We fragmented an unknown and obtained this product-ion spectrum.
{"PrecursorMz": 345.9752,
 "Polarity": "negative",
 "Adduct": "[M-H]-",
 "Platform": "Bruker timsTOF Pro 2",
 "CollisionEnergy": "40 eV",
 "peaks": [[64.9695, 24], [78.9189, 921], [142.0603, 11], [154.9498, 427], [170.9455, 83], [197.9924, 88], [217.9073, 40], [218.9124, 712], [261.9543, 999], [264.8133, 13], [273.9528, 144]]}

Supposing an [M-H]- ion, M works out to 345.9752 + 1.0073 = 346.9825 Da.
Allowing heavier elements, C12H14BrNO4S fits at -0.6 ppm (RDBE 6).
Candidate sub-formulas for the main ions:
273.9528 C9H9BrNO2S-, loss of C3H4O2
261.9543 C8H9BrNO2S-, loss of C4H4O2
218.9124 C6H4BrO2S-, loss of C6H9NO2
170.9455 C6H4BrO-, loss of C6H9NO3S
154.9498 C6H4Br-, loss of C6H9NO4S
78.9189 Br-, loss of C12H13NO4S; bromide
Portions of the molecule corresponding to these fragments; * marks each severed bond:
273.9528 *c1ccc(S(=O)(=O)N(*)C2CC2)c(Br)c1
261.9543 *c1ccc(S(=O)(=O)N(*)CC)c(Br)c1
218.9124 *c1ccc(S(*)(=O)=O)c(Br)c1
154.9498 *c1ccc(*)c(Br)c1
Taken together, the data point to CCN(C1CC1)S(=O)(=O)c1ccc(C(=O)O)cc1Br (C12H14BrNO4S).
